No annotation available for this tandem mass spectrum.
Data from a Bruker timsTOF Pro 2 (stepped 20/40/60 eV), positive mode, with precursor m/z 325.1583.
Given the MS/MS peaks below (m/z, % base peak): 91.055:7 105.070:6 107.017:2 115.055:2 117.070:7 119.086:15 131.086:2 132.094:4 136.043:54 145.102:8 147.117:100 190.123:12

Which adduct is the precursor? [M+H]+
Elemental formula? C16H24N2O3S
Any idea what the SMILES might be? Cc1cc(C)c(CCNC(=O)N2CCS(=O)(=O)CC2)c(C)c1
